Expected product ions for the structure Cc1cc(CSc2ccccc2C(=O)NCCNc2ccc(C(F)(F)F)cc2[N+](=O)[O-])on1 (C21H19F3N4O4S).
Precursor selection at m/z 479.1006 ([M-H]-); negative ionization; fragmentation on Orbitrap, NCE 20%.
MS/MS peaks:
150.0019 = 21 C7H4NOS-
181.0218 = 22 C8H3F2N2O-
185.0331 = 10 C8H4F3N2-
189.0280 = 63 C7H4F3N2O-
200.0201 = 15
201.0279 = 100 C8H4F3N2O-
210.0283 = 14
212.0439 = 27 C9H5F3N3-
213.0278 = 19
314.0536 = 13
348.0411 = 17
382.0466 = 18
